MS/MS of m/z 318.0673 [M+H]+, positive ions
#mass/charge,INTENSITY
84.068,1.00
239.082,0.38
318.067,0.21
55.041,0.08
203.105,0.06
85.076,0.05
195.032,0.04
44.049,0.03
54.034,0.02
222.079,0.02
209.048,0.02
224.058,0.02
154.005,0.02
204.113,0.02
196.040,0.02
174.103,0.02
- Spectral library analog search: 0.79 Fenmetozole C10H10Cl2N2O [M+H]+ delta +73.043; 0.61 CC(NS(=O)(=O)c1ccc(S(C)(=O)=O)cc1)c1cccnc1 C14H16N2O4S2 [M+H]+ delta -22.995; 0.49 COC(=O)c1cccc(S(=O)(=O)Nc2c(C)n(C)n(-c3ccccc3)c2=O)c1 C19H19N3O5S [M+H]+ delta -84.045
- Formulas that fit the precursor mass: C12H16ClN3O3S (-0.2 ppm), C10H18ClF2N3S2 (+0.5 ppm), C11H13F5NO2P (-1.2 ppm), C12H13ClF5NO (-1.8 ppm), C20H12ClNO (-2.3 ppm); 33 CHNOPSFCl formulas within 5 ppm
- Which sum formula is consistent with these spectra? C12H16ClN3O3S
- MS2 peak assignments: 239.082 C11H14ClN3O+, 203.105 C11H13N3O+, 85.076 C4H9N2+, 84.068 C4H8N2+, 55.041 C3H5N+
- Ontology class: Sulfanilides
- Output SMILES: Cc1c(OCC2=NCCN2)ccc(Cl)c1NS(C)(=O)=O
- What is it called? Dabuzalgron
- Which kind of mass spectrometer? Orbitrap ID-X
- Which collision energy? merged NCE 20/30/60
